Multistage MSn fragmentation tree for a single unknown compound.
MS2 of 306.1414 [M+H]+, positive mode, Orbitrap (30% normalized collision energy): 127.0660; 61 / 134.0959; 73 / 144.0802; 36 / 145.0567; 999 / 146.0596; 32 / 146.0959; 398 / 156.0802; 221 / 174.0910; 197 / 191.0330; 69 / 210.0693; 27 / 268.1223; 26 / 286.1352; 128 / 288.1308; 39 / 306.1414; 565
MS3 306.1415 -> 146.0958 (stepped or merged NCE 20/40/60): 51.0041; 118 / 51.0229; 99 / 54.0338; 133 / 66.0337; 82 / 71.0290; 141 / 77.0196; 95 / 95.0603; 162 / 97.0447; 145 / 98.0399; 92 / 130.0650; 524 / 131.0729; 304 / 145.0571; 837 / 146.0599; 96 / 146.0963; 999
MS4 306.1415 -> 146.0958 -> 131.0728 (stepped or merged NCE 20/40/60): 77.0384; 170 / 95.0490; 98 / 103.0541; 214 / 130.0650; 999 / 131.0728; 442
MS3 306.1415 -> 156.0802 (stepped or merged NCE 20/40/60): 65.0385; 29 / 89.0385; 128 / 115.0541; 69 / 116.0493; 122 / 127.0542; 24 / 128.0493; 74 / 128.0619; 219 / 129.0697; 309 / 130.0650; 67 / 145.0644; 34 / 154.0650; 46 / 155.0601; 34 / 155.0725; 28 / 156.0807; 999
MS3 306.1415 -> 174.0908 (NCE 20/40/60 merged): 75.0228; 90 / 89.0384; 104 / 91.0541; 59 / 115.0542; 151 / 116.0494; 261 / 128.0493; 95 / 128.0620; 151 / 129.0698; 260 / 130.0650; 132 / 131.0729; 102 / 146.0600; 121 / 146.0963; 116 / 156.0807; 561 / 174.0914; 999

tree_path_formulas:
C16H18F2N3O+ -(C6H6F2N2O)-> C10H12N+ -(CH3)-> C9H9N+
C16H18F2N3O+ -(C5H8F2N2O)-> C11H10N+
C16H18F2N3O+ -(C5H6F2N2)-> C11H12NO+
Anyone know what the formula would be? C16H17F2N3O. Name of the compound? 1-{[3-(difluoromethyl)-5-methyl-1H-pyrazol-1-yl]acetyl}-2-methylindoline. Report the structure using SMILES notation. Cc1cc(C(F)F)nn1CC(=O)N1c2ccccc2CC1C.
